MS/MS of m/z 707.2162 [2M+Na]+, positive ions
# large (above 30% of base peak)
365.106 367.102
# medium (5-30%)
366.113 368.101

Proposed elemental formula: C16H20ClFN2O3
Identify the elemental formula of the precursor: C32H40Cl2F2N4NaO6+
MS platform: Bruker timsTOF Pro 2
Collision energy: 20/40/60 eV combined
Collision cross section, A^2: 261.1
